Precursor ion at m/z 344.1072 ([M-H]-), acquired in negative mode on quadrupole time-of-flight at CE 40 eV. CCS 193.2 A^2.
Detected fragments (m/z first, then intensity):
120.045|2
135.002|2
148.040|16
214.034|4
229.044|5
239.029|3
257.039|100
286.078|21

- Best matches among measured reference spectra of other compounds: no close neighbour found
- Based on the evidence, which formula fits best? C17H19N3O3S
- Deduced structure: CCSc1ccc(C(=O)Nc2ccc(OCC(N)=O)cc2C)cn1
- Identify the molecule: N-[4-(carbamoylmethoxy)-2-methylphenyl]-6-(ethylsulfanyl)pyridine-3-carboxamide
